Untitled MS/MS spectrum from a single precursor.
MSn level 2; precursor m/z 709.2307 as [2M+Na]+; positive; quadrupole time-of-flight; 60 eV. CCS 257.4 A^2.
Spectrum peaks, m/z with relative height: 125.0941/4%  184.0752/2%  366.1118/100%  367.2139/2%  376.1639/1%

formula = C19H18FNO4
smiles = CC(CNC(=O)C1Cc2cc(F)ccc2O1)(C(=O)O)c1ccccc1
